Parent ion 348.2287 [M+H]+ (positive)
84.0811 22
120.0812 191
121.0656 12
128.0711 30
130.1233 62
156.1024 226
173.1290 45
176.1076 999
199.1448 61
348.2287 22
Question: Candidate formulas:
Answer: C19H29N3O3 (+1.5 ppm), C9H27F2N9O3 (+2.7 ppm), C19H32ClF2N (+6.6 ppm), C14H27F2N7O (-8.9 ppm), C15H25N9O (+9.3 ppm); 19 CHNOPSFCl formulas within 10 ppm
Question: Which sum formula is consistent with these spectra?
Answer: C19H29N3O3
Question: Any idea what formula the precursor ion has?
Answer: C19H30N3O3+
Question: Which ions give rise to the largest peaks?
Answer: 176.1076 C11H14NO+; 156.1024 C8H14NO2+; 120.0812 C8H10N+
Question: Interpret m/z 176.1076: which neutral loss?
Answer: C8H16N2O2
Question: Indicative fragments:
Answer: 84.0811 = tetrahydropyridinium (piperidine type)
Question: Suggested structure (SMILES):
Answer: CCOC1CCN(C(=O)NC(C)c2ccc(NC(=O)CC)cc2)CC1
Question: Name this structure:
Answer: 4-ethoxy-N-[1-(4-propanamidophenyl)ethyl]piperidine-1-carboxamide
Question: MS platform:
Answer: Bruker timsTOF Pro 2
Question: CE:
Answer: 20 eV
Question: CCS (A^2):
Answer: 195.1
